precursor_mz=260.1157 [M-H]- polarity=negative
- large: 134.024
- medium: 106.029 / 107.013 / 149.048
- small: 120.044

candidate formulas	C12H15N5O2 (+1.5 ppm), C7H18F3N5S (-2.0 ppm), C9H16FN5O3 (-2.8 ppm); 11 CHNOPSFCl formulas within 10 ppm
formula	C12H15N5O2
smiles	Cn1cnc2c(C(=O)NC3CC3(C)C)n[nH]c2c1=O
name	N-[(1S)-2,2-dimethylcyclopropyl]-6-methyl-7-oxo-1H,6H,7H-pyrazolo[4,3-d]pyrimidine-3-carboxamide
instrument	Bruker timsTOF Pro 2
collision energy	40 eV
ccs	167.0
